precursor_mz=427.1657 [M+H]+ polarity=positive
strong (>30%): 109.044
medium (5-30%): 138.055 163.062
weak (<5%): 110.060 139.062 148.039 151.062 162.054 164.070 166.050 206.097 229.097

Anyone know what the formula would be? C23H23FN2O5
Determine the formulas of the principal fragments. 163.062 C9H9NO2+, 138.055 C7H8NO2+, 109.044 C7H6F+
Substructures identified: amide, methoxy, benzene ring, pyridine, aryl fluoride
SMILES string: COc1ccc(NC(=O)Cn2cc(OCc3ccccc3F)c(=O)cc2C)c(OC)c1
MS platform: Orbitrap ID-X
CE: NCE 60%
